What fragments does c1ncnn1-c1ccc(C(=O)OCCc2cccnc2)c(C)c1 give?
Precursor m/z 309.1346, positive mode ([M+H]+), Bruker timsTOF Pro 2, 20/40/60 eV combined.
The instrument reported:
Ion m/z,norm. int. (%),annotation
77.0389,7,C6H5+
78.0341,9,C5H4N+
79.0544,3,
106.0654,100,C7H8N+
309.1352,34,C17H17N4O2+
CCS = 177.3
